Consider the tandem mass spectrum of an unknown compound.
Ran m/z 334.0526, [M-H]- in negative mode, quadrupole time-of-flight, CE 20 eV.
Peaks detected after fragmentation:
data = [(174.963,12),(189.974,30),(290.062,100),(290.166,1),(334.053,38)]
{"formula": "C13H18ClNO5S", "smiles": "CC(C)C(C)(O)CNS(=O)(=O)c1cc(Cl)cc(C(=O)O)c1", "name": "3-chloro-5-[(2-hydroxy-2,3-dimethylbutyl)sulfamoyl]benzoic acid"}
